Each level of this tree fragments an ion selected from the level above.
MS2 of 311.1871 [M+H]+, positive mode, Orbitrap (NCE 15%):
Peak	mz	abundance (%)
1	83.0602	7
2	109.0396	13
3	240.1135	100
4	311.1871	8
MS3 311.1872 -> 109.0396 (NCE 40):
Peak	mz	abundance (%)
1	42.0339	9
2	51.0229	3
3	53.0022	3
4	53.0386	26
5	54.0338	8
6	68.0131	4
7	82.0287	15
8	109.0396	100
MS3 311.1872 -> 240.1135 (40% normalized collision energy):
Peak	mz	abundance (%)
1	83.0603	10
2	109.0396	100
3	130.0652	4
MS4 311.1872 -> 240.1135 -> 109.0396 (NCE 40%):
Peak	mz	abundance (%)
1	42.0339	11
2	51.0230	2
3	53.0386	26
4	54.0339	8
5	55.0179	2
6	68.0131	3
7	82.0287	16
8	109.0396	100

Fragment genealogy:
C18H23N4O+ -(C13H18N2)-> C5H5N2O+
C18H23N4O+ -(C4H9N)-> C14H14N3O+ -(C9H9N)-> C5H5N2O+
Best-fit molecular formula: C18H22N4O. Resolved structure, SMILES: Cn1cc(C(=O)Nc2ccc(C3CC3NCC3CC3)cc2)cn1.
